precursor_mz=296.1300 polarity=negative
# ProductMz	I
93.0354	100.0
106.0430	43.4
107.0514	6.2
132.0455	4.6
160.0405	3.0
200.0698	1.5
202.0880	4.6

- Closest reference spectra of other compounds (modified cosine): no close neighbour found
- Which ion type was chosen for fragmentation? [M-H]-
- Formula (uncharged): C18H19NO3
- Notes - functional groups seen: amide, phenol, benzene ring, pyrrolidine
- Identify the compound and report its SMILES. Cc1ccc(C(=O)N2CCC(Oc3ccccc3)C2)cc1O
- Instrument: Bruker timsTOF Pro 2
- CE: 60 eV
- Collision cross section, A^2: 179.6
